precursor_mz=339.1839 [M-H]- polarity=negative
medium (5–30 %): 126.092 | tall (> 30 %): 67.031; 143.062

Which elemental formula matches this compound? C19H24N4O2
Which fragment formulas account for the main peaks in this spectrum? 143.062 C9H7N2-; 126.092 C7H12NO-; 67.031 C3H3N2-
Q: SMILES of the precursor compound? O=C(NCCNC(=O)C1CCCCC1)c1cccc(-n2ccnc2)c1
MS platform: Bruker timsTOF Pro 2
CE: 60 eV
CCS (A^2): 190.8
